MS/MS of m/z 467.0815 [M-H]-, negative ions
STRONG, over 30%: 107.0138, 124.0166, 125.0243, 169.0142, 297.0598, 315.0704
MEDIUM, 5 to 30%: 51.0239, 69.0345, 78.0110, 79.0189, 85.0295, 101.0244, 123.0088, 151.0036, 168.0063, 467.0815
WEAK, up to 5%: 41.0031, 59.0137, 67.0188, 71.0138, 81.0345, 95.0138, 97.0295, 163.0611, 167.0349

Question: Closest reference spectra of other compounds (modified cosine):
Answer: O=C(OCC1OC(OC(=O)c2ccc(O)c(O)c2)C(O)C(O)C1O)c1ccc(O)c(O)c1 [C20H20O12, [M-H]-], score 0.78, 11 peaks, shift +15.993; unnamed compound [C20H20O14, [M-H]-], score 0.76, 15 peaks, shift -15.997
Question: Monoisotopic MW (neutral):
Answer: 468.0904
Question: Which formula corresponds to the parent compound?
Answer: C20H20O13
Question: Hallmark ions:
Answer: 169.0142 = gallate
Question: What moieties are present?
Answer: ester, phenol, alcohol, benzene ring
Question: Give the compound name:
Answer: Ginnalin a
Question: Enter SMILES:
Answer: O=C(OCC1OCC(OC(=O)c2cc(O)c(O)c(O)c2)C(O)C1O)c1cc(O)c(O)c(O)c1
Question: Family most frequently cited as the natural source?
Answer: Sapindaceae
Question: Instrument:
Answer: Orbitrap ID-X, MSn scans merged into one pseudo-MS2
Question: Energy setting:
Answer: stepped or merged NCE 20/40/45/60
